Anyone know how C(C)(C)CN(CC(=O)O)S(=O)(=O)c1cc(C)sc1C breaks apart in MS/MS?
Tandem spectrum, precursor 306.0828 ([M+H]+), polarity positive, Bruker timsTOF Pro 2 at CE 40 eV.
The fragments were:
174.989:19 127.022:36 111.027:100 86.096:41 78.046:12 77.039:25 70.995:7 67.054:18
Collision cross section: 159.7
